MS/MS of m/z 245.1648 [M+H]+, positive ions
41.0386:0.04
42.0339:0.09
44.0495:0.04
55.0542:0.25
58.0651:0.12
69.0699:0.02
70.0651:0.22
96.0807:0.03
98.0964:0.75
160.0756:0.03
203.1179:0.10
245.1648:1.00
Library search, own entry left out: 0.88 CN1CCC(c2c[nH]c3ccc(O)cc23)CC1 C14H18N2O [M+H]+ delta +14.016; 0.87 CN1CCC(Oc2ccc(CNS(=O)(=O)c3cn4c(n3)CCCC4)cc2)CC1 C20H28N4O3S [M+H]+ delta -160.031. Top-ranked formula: C15H20N2O. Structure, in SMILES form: C=CCCN1CC2CC(C1)c1cccc(=O)n1C2. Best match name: Rhombifoline. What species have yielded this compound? Sophora microphylla, Sophora franchetiana, Sophora chrysophylla and others. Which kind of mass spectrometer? Orbitrap ID-X, MSn scans merged into one pseudo-MS2. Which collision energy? merged NCE 20/40/45/60.
